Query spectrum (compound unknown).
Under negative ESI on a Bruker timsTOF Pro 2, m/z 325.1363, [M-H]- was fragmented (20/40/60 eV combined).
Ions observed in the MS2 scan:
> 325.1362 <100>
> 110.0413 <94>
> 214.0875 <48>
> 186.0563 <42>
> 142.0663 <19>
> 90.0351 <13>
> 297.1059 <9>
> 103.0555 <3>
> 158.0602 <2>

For [M-H]- the neutral molecule weighs 325.1363 + 1.0073 = 326.1436.
The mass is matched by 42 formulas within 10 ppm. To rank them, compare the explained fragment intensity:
C12H19FN8S -0.5 ppm, 100%
C19H19FN2O2 +1.6 ppm, 100%
C16H20F2N2O3 -1.9 ppm, 100%
C19H19FN2O2 or C12H19FN8S? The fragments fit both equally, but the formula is C19H19FN2O2 (+1.6 ppm, RDBE 11).
Sub-formulas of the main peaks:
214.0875 C13H12NO2-, loss of C6H6FN
186.0563 C11H8NO2-, loss of C8H10FN
142.0663 C10H8N-, loss of C9H10FNO2
110.0413 C6H5FN-, loss of C13H13NO2
90.0351 C6H4N-, loss of C13H14FNO2
These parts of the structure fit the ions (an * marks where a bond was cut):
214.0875 *C(=O)CNC(=O)c1ccc(C2CCC2)cc1
110.0413 *Nc1cccc(F)c1
90.0351 *Nc1cccc(*)c1
It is 2-[(4-cyclobutylphenyl)formamido]-N-(3-fluorophenyl)acetamide, C19H19FN2O2; SMILES string O=C(CNC(=O)c1ccc(C2CCC2)cc1)Nc1cccc(F)c1.
